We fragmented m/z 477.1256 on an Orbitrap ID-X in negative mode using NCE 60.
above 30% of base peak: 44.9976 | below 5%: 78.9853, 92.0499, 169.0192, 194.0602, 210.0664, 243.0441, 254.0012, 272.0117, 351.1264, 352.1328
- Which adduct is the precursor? [M+HCOO]-
- What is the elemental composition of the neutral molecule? C22H25ClN2O3S
- Proposed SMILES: CS(=O)(=O)N(Cc1ccccc1Cl)c1ccc(C(=O)NC2CC3CCC2C3)cc1
